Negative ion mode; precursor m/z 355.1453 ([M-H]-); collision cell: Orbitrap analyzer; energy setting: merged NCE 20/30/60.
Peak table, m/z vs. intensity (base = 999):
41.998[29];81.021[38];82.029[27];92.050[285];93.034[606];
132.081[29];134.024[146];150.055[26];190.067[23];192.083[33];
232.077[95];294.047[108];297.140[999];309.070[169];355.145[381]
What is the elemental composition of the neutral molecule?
C20H21FN2O3
Please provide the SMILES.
O=C(COc1ccccc1)NCC1CC(=O)N(Cc2ccc(F)cc2)C1
